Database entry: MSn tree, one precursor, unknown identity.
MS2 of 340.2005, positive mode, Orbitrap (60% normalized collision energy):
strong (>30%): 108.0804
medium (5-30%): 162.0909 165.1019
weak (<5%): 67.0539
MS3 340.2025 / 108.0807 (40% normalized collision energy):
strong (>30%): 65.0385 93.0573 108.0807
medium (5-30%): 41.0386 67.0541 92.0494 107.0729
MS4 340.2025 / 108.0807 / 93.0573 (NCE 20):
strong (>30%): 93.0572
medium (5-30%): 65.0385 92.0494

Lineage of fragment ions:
C20H26N3O2+, minus C13H16N2O2 gives C7H10N+, minus CH3 gives C6H7N+
- Which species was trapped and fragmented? [M+H]+
- What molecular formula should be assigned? C20H25N3O2
- Report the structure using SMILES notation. COc1ccc2c(ccn2CCCNC(=O)Cn2c(C)ccc2C)c1
